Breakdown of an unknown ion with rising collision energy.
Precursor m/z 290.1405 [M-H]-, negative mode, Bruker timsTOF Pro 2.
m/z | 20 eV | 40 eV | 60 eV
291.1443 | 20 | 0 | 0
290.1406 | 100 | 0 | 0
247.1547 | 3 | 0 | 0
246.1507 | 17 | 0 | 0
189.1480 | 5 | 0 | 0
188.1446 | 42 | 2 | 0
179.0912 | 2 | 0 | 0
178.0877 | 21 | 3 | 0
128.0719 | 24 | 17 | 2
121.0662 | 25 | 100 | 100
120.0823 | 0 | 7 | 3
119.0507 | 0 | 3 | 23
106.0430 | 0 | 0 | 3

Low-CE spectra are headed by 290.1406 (C16H20NO4-); high-CE spectra are headed by 121.0662 (C8H9O-).
Fragments	246.1507 C15H20NO2-, 188.1446 C13H18N-, 178.0877 C10H12NO2-, 128.0719 C6H10NO2-, 121.0662 C8H9O-, 119.0507 C8H7O-
Formula	C16H21NO4
Smiles	Cc1ccc(OCC(=O)N2CCCC(C(=O)O)C2)cc1C
